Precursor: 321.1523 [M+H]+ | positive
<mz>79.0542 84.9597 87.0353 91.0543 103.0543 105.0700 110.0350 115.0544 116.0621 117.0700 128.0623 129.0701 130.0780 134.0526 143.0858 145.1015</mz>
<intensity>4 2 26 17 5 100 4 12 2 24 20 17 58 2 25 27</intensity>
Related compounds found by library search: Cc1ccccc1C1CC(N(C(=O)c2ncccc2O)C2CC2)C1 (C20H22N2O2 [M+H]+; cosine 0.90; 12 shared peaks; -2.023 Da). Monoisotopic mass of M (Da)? 320.1449. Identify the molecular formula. C16H18F2N4O. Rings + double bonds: 9. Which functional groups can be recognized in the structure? urea, benzene ring, pyrazole. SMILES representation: Cc1ccccc1CC1CN(C(=O)Nc2cnn(C(F)F)c2)C1. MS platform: Orbitrap ID-X. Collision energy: 60% (normalized).
